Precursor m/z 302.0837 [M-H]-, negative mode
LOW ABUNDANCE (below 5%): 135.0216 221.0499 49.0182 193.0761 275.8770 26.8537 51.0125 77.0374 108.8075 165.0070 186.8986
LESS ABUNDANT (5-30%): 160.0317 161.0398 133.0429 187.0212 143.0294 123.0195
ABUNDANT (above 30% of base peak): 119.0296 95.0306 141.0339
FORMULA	C16H14FNO4
SMILES	O=C(NC(C(=O)O)C1CC1)c1ccc(-c2ccc(F)cc2)o1
INSTRUMENT	Bruker timsTOF Pro 2
COLLISION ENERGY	60 eV
CCS	239.5
